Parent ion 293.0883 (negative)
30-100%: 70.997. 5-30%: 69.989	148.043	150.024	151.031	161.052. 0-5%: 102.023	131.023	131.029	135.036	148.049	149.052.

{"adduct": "[M-H]-", "formula": "C13H15FN4OS", "precursor_ion": "C13H14FN4OS-", "smiles": "Cc1nnsc1C(=O)Nc1ccc(F)cc1NC(C)C", "instrument": "Bruker timsTOF Pro 2", "collision_energy": "60 eV", "ccs": "165.6"}
